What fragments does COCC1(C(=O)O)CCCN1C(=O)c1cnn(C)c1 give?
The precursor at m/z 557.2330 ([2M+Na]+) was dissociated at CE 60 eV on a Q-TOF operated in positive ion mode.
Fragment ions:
m/z=114.091, I=0.19
m/z=136.075, I=1.00
m/z=190.099, I=0.06
m/z=248.102, I=0.09
m/z=258.084, I=0.48
CCS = 226.1
